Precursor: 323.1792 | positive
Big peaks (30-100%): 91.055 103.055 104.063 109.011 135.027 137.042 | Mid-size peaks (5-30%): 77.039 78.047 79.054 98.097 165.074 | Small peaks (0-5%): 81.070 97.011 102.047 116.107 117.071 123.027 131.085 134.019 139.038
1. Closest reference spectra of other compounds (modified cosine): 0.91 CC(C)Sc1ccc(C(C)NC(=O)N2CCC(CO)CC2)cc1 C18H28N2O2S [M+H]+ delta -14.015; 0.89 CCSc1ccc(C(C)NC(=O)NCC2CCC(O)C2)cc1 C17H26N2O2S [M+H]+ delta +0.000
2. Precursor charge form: [M+H]+
3. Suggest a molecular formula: C17H26N2O2S
4. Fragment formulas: 135.027 C8H7S+; 104.063 C8H8+; 103.055 C8H7+
5. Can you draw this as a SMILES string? CCSc1ccc(C(C)NC(=O)N2CCCC(CO)C2)cc1
6. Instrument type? Bruker timsTOF Pro 2
7. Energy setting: 60 eV
8. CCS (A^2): 180.8
